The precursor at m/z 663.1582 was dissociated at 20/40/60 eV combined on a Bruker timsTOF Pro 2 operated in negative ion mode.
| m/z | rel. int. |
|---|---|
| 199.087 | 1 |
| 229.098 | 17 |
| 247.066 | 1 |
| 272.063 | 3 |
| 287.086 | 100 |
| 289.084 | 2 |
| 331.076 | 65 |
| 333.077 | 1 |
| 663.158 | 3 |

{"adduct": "[2M-H]-", "formula": "C16H16N2O4S", "fragments": "331.076 C16H15N2O4S-; 287.086 C15H15N2O2S-", "smiles": "O=C(O)c1csc(-c2cccc(CNC(=O)C3CCOC3)c2)n1"}
